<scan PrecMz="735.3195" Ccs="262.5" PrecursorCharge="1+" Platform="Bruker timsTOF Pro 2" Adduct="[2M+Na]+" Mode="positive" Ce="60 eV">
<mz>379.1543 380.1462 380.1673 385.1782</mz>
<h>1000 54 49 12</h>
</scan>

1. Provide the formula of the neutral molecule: C19H21FN4O2
